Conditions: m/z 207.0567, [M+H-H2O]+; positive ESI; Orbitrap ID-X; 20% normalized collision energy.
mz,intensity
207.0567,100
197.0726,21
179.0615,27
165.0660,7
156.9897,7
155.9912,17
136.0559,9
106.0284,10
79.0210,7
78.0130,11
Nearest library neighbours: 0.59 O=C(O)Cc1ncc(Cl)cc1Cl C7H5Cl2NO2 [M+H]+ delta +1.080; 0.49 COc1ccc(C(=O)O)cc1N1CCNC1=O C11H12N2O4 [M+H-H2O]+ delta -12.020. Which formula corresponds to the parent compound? C10H9FN2O3. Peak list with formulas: 179.0615 C9H8FN2O+, 136.0559 C8H7FN+, 106.0284 C6H4NO+. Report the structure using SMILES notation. O=C(O)c1cc(N2CCNC2=O)ccc1F.
